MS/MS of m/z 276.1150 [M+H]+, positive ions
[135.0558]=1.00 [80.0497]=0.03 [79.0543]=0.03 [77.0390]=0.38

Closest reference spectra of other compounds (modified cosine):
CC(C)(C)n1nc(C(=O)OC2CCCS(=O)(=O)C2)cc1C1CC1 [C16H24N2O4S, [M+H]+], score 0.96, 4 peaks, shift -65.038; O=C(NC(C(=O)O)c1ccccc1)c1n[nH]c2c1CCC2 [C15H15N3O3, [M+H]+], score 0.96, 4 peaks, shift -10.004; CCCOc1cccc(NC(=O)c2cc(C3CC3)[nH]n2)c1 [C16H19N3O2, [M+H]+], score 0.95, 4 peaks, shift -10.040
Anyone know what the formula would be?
C14H14FN3O2
SMILES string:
c1cc(NC(=O)c2cc(C3CC3)[nH]n2)c(OC)cc1F
Instrument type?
Bruker timsTOF Pro 2
Which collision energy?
40 eV
CCS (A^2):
161.8
